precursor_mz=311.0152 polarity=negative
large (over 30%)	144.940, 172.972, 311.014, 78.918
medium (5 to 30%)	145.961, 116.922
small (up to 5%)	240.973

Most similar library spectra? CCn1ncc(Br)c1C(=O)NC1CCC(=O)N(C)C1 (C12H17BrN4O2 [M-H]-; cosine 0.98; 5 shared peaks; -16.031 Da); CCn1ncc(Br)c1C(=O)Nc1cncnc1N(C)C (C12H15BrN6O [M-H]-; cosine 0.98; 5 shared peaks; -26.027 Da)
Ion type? [M-H]-
Suggest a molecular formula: C11H13BrN4O2
What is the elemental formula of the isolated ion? C11H12BrN4O2-
Functional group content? amide, pyrazole, aryl bromide
Translate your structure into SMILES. CCc1cnc(NC(=O)c2c(Br)cnn2CC)o1
Instrument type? Bruker timsTOF Pro 2
Which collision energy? stepped 20/40/60 eV
CCS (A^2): 175.5
